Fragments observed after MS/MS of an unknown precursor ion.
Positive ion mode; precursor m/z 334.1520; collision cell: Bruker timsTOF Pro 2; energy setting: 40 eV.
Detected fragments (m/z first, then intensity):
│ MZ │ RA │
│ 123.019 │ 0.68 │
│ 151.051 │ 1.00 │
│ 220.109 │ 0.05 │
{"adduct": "[M+H]+", "formula": "C15H19N5O4", "smiles": "N(C(=O)c1cnn2c1OCCC2)C1COCC1Oc1cnn(C)c1"}
